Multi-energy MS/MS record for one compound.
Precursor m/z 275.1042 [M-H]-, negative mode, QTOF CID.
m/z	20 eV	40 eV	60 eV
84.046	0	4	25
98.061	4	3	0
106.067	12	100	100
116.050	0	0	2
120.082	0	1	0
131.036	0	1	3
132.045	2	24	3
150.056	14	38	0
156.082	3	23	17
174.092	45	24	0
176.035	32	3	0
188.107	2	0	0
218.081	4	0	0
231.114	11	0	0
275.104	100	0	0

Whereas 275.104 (C14H15N2O4-) is the most intense fragment under gentle conditions, 106.067 (C7H8N-) prevails under harsh ones.
What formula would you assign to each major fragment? 231.114 C13H15N2O2-; 176.035 C9H6NO3-; 174.092 C11H12NO-; 156.082 C11H10N-; 150.056 C8H8NO2-; 132.045 C8H6NO-; 106.067 C7H8N-; 84.046 C4H6NO-. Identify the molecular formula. C14H16N2O4. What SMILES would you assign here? CNC(=O)C1(C(=O)Nc2cc(C(=O)O)ccc2C)CC1.
